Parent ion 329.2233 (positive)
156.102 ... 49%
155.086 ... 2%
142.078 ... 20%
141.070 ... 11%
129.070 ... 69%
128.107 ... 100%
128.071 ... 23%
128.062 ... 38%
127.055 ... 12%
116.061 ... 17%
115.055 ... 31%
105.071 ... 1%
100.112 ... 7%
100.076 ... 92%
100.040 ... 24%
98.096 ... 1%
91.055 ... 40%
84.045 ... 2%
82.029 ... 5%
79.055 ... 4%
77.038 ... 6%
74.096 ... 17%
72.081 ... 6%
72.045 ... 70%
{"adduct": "[M+H]+", "formula": "C20H28N2O2", "fragments": "128.107 C7H14NO+; 100.076 C5H10NO+; 72.045 C3H6NO+", "diagnostic_ions": "91.055 = benzyl/tropylium", "groups": "amide; benzene ring", "smiles": "CCN(CC)C(=O)CCC(=O)N1CC2(CCC2)C1c1ccccc1", "instrument": "Bruker timsTOF Pro 2", "collision_energy": "60 eV", "ccs": "183.4"}
